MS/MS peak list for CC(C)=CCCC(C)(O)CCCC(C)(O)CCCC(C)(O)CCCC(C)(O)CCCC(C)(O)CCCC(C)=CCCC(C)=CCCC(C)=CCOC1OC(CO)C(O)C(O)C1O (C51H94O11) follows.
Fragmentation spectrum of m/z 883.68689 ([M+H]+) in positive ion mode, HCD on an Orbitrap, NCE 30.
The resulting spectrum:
81.06959 | 88%; 95.08531 | 98%; 109.10096 | 100%; 121.10104 | 59%; 123.11668 | 67%; 135.11668 | 59%; 149.13231 | 69%; 231.06561 | 69%
